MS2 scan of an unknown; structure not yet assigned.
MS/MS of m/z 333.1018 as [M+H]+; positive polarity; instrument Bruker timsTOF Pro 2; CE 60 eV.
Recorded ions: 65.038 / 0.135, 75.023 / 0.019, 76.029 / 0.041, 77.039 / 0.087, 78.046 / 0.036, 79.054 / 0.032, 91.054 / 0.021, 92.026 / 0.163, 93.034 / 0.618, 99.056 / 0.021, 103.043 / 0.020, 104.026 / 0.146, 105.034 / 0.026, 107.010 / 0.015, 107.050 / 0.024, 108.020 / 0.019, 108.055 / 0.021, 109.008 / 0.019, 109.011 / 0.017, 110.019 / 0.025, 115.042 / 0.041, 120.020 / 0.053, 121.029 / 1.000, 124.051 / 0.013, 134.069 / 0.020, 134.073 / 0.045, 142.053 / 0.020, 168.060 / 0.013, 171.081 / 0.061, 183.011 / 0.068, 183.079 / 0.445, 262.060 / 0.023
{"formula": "C15H16N4O3S", "smiles": "c1(NC(=O)c2ccc(S(C)(=O)=O)cc2)cc(C)nn1CCC#N"}
